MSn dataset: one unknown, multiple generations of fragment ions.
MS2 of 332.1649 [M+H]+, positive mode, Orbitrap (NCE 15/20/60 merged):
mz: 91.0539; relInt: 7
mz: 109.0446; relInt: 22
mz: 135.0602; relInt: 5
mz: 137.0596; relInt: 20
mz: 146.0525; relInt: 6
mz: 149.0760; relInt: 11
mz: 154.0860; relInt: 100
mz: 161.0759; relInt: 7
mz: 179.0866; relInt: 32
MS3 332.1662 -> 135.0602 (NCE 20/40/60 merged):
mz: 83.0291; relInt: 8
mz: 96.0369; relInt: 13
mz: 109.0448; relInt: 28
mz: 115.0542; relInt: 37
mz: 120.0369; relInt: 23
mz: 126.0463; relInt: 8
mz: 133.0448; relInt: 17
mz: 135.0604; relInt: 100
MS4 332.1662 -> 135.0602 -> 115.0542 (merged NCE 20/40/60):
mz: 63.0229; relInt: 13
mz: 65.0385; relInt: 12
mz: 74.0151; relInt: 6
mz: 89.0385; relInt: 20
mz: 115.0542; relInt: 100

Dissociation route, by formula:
C19H23FNO3+ -(C10H15NO3)-> C9H8F+ -(FH)-> C9H7+
formula	C19H22FNO3
smiles	CC(C)c1ccoc1C(=O)NC1(c2cccc(F)c2)CCOCC1
